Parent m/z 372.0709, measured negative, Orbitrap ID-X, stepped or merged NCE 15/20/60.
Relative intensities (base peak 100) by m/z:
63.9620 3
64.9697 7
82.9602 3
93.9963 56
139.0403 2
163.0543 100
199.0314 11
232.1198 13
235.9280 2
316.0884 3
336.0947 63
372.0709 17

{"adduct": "[M+Cl]-", "neutral_losses": "ClH (hydrogen chloride) to 336.0947", "formula": "C11H17F2N5O3S", "smiles": "C1C(S(=O)(=O)NC)CCN1C(=O)Nc1cnn(C)c1C(F)F"}
